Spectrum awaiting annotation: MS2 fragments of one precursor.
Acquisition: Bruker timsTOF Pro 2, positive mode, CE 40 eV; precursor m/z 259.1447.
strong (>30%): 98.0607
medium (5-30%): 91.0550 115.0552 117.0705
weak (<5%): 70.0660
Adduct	[M+H]+
Formula	C15H18N2O2
Smiles	CN1C(=O)CCC1C(=O)NC1Cc2ccccc2C1
